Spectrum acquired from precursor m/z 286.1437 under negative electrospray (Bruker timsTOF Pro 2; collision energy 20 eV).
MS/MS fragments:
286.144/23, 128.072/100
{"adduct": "[M-H]-", "formula": "C17H21NO3", "smiles": "O=C(Cc1ccc2c(c1)CCC2)NC1(C(=O)O)CCCC1"}
